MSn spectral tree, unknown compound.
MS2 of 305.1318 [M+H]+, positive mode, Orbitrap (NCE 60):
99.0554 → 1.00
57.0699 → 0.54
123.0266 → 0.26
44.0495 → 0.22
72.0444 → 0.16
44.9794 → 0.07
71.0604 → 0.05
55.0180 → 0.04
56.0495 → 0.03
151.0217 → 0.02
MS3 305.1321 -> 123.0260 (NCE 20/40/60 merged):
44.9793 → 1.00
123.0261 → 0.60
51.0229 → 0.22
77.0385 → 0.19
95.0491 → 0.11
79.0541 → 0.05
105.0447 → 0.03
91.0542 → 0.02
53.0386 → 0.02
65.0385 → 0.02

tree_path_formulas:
C16H21N2O2S+ -(C9H14N2O2)-> C7H7S+
Question: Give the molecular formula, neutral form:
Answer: C16H20N2O2S
Question: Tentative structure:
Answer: Cc1cc(NC(=O)CSc2ccc(C(C)(C)C)cc2)no1
Question: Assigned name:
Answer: 2-[(4-tert-butylphenyl)sulfanyl]-N-(5-methyl-3-isoxazolyl)acetamide
